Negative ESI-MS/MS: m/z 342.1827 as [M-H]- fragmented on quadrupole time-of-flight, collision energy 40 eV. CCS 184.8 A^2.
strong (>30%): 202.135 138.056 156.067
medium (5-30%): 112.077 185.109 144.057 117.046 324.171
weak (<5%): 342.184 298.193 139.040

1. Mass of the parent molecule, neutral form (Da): 343.1896
2. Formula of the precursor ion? C19H24N3O3-
3. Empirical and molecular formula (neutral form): C19H25N3O3
4. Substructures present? carboxylic acid, amide, benzene ring, imidazole
5. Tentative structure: CCC(C)C(NC(=O)C1CCC(C(=O)O)C1)c1nc2ccccc2[nH]1
